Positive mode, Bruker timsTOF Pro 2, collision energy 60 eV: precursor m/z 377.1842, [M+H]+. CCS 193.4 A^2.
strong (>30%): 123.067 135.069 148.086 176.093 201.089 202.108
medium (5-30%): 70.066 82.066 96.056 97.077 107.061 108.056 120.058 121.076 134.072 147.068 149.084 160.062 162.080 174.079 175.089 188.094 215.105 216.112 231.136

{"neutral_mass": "376.1760", "precursor_ion": "C19H21N8O+", "formula": "C19H20N8O", "groups": "tertiary amine; benzene ring; piperazine; pyrimidine", "smiles": "Cc1nc2cncc(N3CCN(Cc4nc5ccccc5c(=O)[nH]4)CC3)n2n1", "name": "2-[(4-{2-methyl-[1,2,4]triazolo[1,5-a]pyrazin-5-yl}piperazin-1-yl)methyl]-3,4-dihydroquinazolin-4-one"}
